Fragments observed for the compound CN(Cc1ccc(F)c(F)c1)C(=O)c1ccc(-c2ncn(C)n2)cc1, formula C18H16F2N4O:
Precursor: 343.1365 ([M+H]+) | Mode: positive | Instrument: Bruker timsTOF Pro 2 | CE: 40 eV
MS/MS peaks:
M/Z: 127.036 186.067 158.072 199.098 109.040 166.135 101.020
Relative: 100 14 9 7 6 4 3
